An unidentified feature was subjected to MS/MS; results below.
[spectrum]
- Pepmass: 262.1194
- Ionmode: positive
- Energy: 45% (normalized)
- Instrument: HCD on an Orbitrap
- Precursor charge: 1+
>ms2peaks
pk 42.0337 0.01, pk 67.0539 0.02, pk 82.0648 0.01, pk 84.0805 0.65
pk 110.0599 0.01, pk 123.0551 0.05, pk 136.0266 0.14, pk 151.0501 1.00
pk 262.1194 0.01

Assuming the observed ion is [M+H]+, M is 262.1194 - 1.0073 = 261.1121 Da.
Accurate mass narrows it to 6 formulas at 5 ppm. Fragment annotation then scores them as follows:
C10H16FN3O4 -1.4 ppm, 40%
C13H15N3O3 +3.0 ppm, 100%
C11H20NO4P -3.3 ppm, 37%
The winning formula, C13H15N3O3, shows a +3.0 ppm deviation and RDBE 8.
Fragment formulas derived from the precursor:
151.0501 C7H7N2O2+, loss of C6H9NO
136.0266 C6H4N2O2+, loss of C7H12NO
123.0551 C6H7N2O+, loss of C7H9NO2
84.0805 C5H10N+, loss of C8H6N2O3
Proposed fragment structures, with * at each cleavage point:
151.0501 *N1C(=O)N2CCCC2(C)C1=O
136.0266 *N1C(=O)N2CCCC2(*)C1=O
123.0551 *N(*)c1cccnc1OC
84.0805 *N1CCCC1(*)C
Solution: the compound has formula C13H15N3O3 and SMILES COc1ncccc1N1C(=O)N2CCCC2(C)C1=O.
